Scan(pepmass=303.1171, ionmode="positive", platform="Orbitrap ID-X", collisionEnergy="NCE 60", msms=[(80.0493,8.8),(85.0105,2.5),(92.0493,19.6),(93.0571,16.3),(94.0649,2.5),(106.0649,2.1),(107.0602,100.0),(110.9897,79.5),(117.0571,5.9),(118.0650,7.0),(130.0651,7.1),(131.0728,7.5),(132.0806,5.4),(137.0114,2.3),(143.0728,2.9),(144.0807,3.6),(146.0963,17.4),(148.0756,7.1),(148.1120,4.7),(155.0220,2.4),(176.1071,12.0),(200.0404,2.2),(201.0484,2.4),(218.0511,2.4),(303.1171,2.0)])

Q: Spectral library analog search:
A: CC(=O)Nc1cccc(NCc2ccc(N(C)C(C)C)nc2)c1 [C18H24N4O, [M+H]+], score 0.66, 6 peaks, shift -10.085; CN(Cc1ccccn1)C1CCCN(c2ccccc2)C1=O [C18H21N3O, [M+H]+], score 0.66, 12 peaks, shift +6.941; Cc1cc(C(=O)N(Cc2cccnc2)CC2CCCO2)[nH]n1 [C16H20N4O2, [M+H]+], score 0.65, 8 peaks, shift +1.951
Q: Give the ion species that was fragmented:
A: [M+H]+
Q: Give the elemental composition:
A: C16H18N2O2S
Q: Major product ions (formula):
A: 146.0963 C10H12N+; 110.9897 C5H3OS+; 107.0602 C6H7N2+; 93.0571 C6H7N+; 92.0493 C6H6N+
Q: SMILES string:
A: O=C(NC(c1cccnc1)C1CCOCC1)c1ccsc1
